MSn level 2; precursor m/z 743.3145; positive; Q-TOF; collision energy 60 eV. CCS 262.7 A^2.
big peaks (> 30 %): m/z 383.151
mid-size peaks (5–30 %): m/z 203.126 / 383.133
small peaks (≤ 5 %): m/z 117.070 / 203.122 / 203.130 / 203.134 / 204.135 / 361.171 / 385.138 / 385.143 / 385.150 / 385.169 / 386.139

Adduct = [2M+Na]+
Neutral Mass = 360.1620
Formula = C18H24N4O2S
Fragments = 383.151 C18H24N4NaO2S+, 203.126 C9H16N4Na+
Smiles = N(C1CCCn2nc(C(C)C)nc21)S(=O)(=O)C1Cc2ccccc2C1
